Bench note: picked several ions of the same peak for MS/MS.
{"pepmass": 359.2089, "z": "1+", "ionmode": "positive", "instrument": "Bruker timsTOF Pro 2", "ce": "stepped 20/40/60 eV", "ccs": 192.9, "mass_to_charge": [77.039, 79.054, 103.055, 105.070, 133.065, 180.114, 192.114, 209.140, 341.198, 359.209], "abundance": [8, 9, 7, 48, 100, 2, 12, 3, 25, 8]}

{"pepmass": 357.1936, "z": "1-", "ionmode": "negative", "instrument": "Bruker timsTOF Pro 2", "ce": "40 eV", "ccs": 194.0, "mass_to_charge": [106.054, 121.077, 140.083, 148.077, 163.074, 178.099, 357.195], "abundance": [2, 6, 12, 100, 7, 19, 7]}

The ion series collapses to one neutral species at 358.2016 from 359.2089 as [M+H]+; 358.2009 from 357.1936 as [M-H]-.
Q: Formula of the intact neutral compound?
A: C19H26N4O3
Q: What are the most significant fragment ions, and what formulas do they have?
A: from the [M+H]+ precursor, 341.198 C19H25N4O2+; 192.114 C10H14N3O+; 133.065 C9H9O+; 105.070 C8H9+; 79.054 C6H7+
Q: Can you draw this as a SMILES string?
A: Cc1cc(C)cc(C(=O)NCC2CC(c3nn(C)c(=O)n3C)CC2O)c1
